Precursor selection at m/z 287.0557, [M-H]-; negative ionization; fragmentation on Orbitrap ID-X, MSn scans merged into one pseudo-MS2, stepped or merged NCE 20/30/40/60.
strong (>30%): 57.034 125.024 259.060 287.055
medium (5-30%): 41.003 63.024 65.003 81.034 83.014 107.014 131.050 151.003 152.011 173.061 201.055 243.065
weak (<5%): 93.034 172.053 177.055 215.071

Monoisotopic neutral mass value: 288.0634. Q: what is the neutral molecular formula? C15H12O6. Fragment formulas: 259.060 C14H11O5-; 243.065 C14H11O4-; 201.055 C12H9O3-; 151.003 C7H3O4-; 125.024 C6H5O3-; 107.014 C6H3O2-; 63.024 C5H3-; 41.003 C2HO-. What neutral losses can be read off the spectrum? CO (carbon monoxide) to 259.060. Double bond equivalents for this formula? 10. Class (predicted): Flavans. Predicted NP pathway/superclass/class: Shikimates and Phenylpropanoids / Flavonoids / Dihydroflavonols. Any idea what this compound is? aromadendrin. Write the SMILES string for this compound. O=C1c2c(O)cc(O)cc2OC(c2ccc(O)cc2)C1O.
